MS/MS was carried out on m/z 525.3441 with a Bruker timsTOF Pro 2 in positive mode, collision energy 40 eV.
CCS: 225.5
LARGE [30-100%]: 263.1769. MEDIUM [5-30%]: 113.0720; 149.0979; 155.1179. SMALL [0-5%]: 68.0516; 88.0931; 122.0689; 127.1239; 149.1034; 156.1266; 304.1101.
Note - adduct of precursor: [2M+H]+. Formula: C15H22N2O2. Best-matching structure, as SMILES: CCC(Oc1cccc(C)c1)C(=O)N1CCC(N)C1. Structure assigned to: 1-(3-aminopyrrolidin-1-yl)-2-(3-methylphenoxy)butan-1-one.
